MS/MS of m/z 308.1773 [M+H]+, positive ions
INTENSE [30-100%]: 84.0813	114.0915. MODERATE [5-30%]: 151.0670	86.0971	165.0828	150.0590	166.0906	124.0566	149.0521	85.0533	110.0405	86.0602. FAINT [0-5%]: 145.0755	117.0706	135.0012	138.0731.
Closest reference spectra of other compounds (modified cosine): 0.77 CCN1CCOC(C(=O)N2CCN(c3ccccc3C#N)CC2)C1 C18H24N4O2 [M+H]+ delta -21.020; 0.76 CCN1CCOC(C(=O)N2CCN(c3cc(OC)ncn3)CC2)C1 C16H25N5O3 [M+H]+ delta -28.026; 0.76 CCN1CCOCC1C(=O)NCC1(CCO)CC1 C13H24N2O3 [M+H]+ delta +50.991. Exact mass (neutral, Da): 307.1696. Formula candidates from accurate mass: C16H22FN3O2 (+1.4 ppm), C16H25N3OS (-5.9 ppm), C9H19F2N9O (+6.4 ppm); 15 CHNOPSFCl formulas within 10 ppm. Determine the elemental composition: C16H22FN3O2. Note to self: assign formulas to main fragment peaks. 165.0828 C9H10FN2+; 151.0670 C8H8FN2+; 114.0915 C6H12NO+; 86.0971 C5H12N+; 84.0813 C5H10N+. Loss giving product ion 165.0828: C7H13NO2. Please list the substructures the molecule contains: amide, tertiary amine, aniline nitrogen, benzene ring, morpholine, aryl fluoride. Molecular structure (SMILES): CCN1CCOC(C(=O)N2CCN(C)c3cc(F)ccc32)C1. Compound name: 1-(4-ethylmorpholine-2-carbonyl)-6-fluoro-4-methyl-1,2,3,4-tetrahydroquinoxaline. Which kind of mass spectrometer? Bruker timsTOF Pro 2. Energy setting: 60 eV. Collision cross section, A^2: 175.0.
